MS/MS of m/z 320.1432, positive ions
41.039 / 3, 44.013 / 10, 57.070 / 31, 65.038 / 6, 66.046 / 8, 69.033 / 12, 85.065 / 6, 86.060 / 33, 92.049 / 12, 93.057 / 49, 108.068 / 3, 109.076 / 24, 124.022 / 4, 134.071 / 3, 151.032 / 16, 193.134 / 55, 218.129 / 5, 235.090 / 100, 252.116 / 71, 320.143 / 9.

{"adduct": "[M+H]+", "neutral_mass": "319.1354", "candidate_formulas": "C11H24F2NO5P (-0.3 ppm), C10H20F3N3O5 (+1.3 ppm), C16H21N3O2S (+1.5 ppm), C13H25ClF3NS (+3.4 ppm), C13H19F6NO (-3.6 ppm); 21 CHNOPSFCl formulas within 5 ppm", "formula": "C16H21N3O2S", "fragments": "252.116 C12H18N3OS+, 235.090 C12H15N2OS+, 193.134 C11H17N2O+, 93.057 C6H7N+, 86.060 C4H8NO+", "smiles": "CC(C)CC(=O)Nc1ccc(NC(=S)NC(=O)C2CC2)cc1", "instrument": "Orbitrap ID-X, MSn scans merged into one pseudo-MS2", "collision_energy": "stepped or merged NCE 20/30/40/60"}
